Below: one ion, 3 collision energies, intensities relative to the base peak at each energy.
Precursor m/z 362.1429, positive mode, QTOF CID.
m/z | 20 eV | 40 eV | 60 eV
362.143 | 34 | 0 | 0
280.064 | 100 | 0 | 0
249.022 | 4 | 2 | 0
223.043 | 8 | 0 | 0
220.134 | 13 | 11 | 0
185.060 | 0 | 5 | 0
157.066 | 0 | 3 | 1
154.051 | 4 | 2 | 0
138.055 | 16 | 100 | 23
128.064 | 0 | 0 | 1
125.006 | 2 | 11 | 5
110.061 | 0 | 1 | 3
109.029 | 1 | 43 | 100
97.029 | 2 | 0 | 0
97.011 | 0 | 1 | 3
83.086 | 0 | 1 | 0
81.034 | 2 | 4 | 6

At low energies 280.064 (C13H14NO4S+) dominates the spectrum; 109.029 (C6H5O2+) does so at high energies.
Question: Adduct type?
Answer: [M+H]+
Question: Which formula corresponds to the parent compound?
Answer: C19H23NO4S
Question: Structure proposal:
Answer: CN(C(=O)c1occc1CS(=O)(=O)c1ccccc1)C1CCCCC1
